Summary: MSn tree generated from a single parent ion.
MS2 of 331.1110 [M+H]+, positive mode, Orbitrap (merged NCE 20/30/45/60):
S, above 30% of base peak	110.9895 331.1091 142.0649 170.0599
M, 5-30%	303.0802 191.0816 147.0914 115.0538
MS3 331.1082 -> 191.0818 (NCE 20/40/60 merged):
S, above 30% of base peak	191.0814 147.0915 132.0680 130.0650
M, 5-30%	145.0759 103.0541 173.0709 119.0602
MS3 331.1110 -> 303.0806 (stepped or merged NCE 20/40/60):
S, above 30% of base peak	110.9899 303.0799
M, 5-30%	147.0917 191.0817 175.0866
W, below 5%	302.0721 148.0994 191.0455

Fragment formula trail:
C17H19N2O3S+ -(C7H8OS)-> C10H11N2O2+
C17H19N2O3S+ -(C2H4)-> C15H15N2O3S+
Formula	C17H18N2O3S
Smiles	CCOC(=O)Nc1ccc2c(c1)CCCN2C(=O)c1cccs1
